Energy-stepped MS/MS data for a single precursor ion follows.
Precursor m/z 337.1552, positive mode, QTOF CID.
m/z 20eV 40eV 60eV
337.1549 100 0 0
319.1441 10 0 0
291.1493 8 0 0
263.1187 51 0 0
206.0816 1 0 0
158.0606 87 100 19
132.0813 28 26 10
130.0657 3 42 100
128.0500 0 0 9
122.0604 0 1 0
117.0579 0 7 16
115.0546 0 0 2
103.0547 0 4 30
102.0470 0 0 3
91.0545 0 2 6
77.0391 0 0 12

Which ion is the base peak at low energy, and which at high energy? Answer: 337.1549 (C20H21N2O3+) and 130.0657 (C9H8N+), respectively.
1. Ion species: [M+H]+
2. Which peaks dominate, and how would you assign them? 263.1187 C17H15N2O+, 158.0606 C10H8NO+, 132.0813 C9H10N+, 130.0657 C9H8N+, 117.0579 C8H7N+, 103.0547 C8H7+, 77.0391 C6H5+
3. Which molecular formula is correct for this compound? C20H20N2O3
4. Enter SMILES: CC(Cc1ccc(NC(=O)c2cccc3c2ccn3C)cc1)C(=O)O
